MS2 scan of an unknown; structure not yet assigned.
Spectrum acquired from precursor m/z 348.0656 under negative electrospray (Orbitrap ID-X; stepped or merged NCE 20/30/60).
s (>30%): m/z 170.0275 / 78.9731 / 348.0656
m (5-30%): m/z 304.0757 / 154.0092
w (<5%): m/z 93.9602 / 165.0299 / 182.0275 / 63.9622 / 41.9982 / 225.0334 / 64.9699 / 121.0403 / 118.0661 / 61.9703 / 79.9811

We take [M-H]-, so the intact neutral weighs 348.0656 + 1.0073 = 349.0729 Da.
5 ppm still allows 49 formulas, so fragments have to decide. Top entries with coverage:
C15H15N3O5S -1.0 ppm, 100%
C10H16ClN7O3S +1.4 ppm, 91%
C14H21FNO2PS2 -1.9 ppm, 90%
C8H21ClN5O4PS -3.3 ppm, 96%
C10H18F3N3O3S2 -3.7 ppm, 87%
Best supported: C15H15N3O5S, mass error -1.0 ppm, RDBE 10.
Diagnostic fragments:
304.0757 C14H14N3O3S-, loss of carbon dioxide (CO2)
182.0275 C8H8NO2S-, loss of C7H6N2O3
170.0275 C7H8NO2S-, loss of C8H6N2O3
165.0299 C7H5N2O3-, loss of C8H9NO2S
154.0092 C7H6O2S-, loss of C8H8N3O3
78.9731 HNO2S-, loss of C15H13N2O3
63.9622 O2S-, loss of C15H14N3O3
Confirmed: c1(C(=O)O)cc(C(=O)NCCc2ccc(S(N)(=O)=O)cc2)ccn1 (C15H15N3O5S).
